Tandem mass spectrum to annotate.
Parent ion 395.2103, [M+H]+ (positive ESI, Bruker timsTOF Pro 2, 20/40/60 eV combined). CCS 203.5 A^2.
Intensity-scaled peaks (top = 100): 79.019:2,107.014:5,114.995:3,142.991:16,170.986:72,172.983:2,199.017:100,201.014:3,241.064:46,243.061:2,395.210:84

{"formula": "C21H31ClN2O3", "smiles": "CCCOc1c(Cl)cc(C(=O)N2CCC(C3CCNC3)CC2)cc1OCC"}
